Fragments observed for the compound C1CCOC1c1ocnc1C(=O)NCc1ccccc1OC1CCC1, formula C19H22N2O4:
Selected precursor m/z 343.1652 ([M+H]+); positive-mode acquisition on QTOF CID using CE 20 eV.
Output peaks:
strong (>30%): 161.097 [C11H13O+] 343.166 [C19H23N2O4+]
medium (5-30%): 107.050 [C7H7O+] 119.050 [C8H7O+] 133.065 [C9H9O+] 166.051 [C8H8NO3+] 183.077 [C8H11N2O3+] 237.124 289.119 [C15H17N2O4+]
weak (<5%): 91.055 [C7H7+] 165.067 [C8H9N2O2+] 195.077 [C9H11N2O3+]
CCS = 182.1
